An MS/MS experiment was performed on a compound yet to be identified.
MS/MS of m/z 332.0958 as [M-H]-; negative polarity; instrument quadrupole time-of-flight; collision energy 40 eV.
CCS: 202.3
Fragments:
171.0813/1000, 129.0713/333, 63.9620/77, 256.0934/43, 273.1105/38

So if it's [M-H]-, the molecule itself is 332.0958 + 1.0073 = 333.1031 Da.
Formula: C17H19NO4S, -1.2 ppm, RDBE 9 (one of 67 candidates at 10 ppm).
Identify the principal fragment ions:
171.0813 C12H11O-, loss of C5H7NO3S
129.0713 C10H9-, loss of C7H9NO4S
63.9620 O2S-, loss of C17H18NO2
Fragment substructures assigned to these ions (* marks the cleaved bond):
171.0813 *c1c(-c2ccccc2)oc(C)c1C
Output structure c1(-c2ccccc2)oc(C)c(C)c1C(=O)NC1CCS(=O)(=O)C1, formula C17H19NO4S.
